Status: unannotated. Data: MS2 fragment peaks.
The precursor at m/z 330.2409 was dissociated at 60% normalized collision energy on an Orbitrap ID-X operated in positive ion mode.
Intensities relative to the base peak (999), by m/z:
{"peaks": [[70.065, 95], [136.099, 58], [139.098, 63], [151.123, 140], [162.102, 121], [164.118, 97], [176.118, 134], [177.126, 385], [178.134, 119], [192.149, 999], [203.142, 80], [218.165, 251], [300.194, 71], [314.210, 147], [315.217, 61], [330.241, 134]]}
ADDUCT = [M+H]+
FORMULA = C17H27N7
GROUPS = tertiary amine, piperazine, pyrimidine
SMILES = Cc1nc(N2CCN(CCn3nccn3)CC2)cc(C(C)(C)C)n1
